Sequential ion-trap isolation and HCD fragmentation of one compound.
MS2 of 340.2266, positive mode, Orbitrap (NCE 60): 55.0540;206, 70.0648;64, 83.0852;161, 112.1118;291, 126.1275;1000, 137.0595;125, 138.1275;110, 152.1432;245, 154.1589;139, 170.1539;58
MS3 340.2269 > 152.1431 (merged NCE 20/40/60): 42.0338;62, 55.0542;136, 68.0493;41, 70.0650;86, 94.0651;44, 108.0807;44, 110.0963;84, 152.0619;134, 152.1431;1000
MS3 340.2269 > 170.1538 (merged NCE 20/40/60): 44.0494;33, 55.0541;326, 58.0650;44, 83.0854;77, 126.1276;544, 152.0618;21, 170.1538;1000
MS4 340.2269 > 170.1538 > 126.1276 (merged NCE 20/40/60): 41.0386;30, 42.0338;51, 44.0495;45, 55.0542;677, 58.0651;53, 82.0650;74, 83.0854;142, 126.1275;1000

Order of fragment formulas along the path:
C22H30NO2+ -(C12H12O2)-> C10H18N+
C22H30NO2+ -(C12H10O)-> C10H20NO+ -(C2H4O)-> C8H16N+
Adduct	[M+H]+
Formula	C22H29NO2
Smiles	CC1CC(C)CN(CC(O)COc2ccc(-c3ccccc3)cc2)C1
